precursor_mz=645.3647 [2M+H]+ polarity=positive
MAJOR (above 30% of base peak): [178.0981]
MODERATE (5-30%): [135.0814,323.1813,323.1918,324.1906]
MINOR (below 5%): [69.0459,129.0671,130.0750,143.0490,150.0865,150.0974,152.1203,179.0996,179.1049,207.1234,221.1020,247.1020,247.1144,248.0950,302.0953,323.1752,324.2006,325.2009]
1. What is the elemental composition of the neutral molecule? C19H22N4O
2. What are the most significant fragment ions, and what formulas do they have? 178.0981 C9H12N3O+, 143.0490 C10H7O+
3. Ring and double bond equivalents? 11
4. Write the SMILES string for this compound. O=C(NC1C2Cc3ccccc3C21)N1CCCC(c2cn[nH]c2)C1
5. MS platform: Bruker timsTOF Pro 2
6. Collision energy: 40 eV
7. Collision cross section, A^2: 235.2
